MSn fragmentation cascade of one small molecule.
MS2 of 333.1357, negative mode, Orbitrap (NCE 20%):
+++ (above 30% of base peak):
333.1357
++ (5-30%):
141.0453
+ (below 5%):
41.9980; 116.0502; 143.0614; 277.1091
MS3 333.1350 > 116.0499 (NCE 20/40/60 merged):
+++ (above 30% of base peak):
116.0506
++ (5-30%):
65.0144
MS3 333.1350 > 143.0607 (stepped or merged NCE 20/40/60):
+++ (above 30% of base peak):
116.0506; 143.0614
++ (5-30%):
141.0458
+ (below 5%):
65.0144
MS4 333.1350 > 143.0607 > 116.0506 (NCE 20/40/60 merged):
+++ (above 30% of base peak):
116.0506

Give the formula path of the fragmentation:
C19H17N4O2- -(C11H11N3O2)-> C8H6N-
C19H17N4O2- -(C10H10N2O2)-> C9H7N2- -(CHN)-> C8H6N-
Q: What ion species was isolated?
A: [M-H]-
Q: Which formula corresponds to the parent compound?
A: C19H18N4O2
Q: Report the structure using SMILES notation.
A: CCC(=O)Nc1ccc(C(=O)NN=Cc2c[nH]c3ccccc23)cc1
